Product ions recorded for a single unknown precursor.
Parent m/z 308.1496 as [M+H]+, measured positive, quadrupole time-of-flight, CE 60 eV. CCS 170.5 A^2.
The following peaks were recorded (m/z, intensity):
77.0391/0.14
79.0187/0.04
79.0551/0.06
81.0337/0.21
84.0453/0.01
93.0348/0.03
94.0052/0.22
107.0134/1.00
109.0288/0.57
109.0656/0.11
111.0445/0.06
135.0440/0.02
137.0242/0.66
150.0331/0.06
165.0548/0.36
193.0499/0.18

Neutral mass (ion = [M+H]+): 308.1496 - 1.0073 = 307.1423 Da.
26 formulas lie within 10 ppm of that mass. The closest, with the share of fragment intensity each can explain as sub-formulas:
C16H21NO5 +1.1 ppm, 98%
C14H18FN5O2 -6.9 ppm, 78%
C15H22N3O2P -8.6 ppm, 76%
C12H17N7O3 +9.9 ppm, 98%
Fragment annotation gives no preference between C16H21NO5 and C12H17N7O3; C16H21NO5 is the formula (+1.1 ppm, RDBE 7).
Fragment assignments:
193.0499 C10H9O4+, loss of C6H13NO
165.0548 C9H9O3+, loss of C7H13NO2
137.0242 C7H5O3+, loss of C9H17NO2
109.0288 C6H5O2+, loss of C10H17NO3
107.0134 C6H3O2+, loss of C10H19NO3
94.0052 C5H2O2+, loss of C11H20NO3
81.0337 C5H5O+, loss of C11H17NO4
Bond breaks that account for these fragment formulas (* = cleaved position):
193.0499 *C(=O)c1cc(OC)c2c(c1)OCCO2
165.0548 *c1cc(OC)c2c(c1)OCCO2
Annotation: COc1cc(C(=O)N2CC(C)OCC2C)cc2c1OCCO2, C16H21NO5
